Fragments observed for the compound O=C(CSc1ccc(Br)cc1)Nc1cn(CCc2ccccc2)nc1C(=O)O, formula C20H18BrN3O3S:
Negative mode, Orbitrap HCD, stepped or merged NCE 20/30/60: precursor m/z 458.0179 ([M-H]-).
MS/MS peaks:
over 30%: 78.9185 [Br-] / 186.9221 [C6H4BrS-] / 230.0929 [C12H12N3O2-] / 458.0159 [C20H17BrN3O3S-] | 5 to 30%: 67.0298 [C3H3N2-] / 82.0409 [C3H4N3-] / 91.0550 [C7H7-] / 126.0309 [C4H4N3O2-] / 226.9168 [C8H4BrOS-] / 387.0157 | up to 5%: 94.0409 [C4H4N3-] / 414.0261 [C19H17BrN3OS-]
